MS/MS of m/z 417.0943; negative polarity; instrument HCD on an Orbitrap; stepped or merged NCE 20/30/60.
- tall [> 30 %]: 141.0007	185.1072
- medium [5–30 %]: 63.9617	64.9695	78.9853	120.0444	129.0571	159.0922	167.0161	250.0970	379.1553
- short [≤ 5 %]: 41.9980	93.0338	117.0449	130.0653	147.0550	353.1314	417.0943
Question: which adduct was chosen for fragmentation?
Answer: [M-H]-
Question: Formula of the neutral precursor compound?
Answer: C20H22N2O4S2
Question: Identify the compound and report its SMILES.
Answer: O=S1(=O)CC(NCCc2c[nH]c3ccccc23)C(S(=O)(=O)c2ccccc2)C1
